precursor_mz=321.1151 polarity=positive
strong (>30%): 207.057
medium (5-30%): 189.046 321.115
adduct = [M+H]+
formula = C18H13FN4O
smiles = Cc1ccccc1-c1noc(-c2cc(-c3ccc(F)cc3)n[nH]2)n1
instrument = Orbitrap ID-X
collision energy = 15% (normalized)
